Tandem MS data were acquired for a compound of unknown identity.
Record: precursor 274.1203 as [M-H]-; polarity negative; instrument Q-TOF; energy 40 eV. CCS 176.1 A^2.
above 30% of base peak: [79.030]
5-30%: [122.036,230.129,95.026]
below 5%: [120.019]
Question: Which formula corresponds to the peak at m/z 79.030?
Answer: C4H3N2-
Question: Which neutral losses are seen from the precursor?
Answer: CO2 (carbon dioxide) to 230.129
Question: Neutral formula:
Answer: C14H17N3O3
Question: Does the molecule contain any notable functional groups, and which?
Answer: carboxylic acid; amide
Question: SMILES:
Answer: C=CCC1(NC(=O)c2cnc(C(=O)O)cn2)CCCC1
